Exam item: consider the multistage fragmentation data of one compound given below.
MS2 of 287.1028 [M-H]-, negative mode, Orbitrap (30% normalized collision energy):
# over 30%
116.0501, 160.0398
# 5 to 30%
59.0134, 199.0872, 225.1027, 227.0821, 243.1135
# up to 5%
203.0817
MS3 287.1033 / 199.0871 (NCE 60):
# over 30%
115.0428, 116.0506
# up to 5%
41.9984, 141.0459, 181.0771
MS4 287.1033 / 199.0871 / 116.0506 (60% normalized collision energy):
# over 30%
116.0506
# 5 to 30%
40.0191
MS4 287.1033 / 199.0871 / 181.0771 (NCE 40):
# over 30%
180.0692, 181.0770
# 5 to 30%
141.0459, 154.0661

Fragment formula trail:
C15H15N2O4-, minus C3H4O3 gives C12H11N2O-, minus C4H5NO gives C8H6N-
C15H15N2O4-, minus C3H4O3 gives C12H11N2O-, minus H2O gives C12H9N2-
1. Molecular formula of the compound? C15H16N2O4
2. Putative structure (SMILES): O=C(O)CC1CN(C(=O)c2cc3ccccc3[nH]2)CCO1
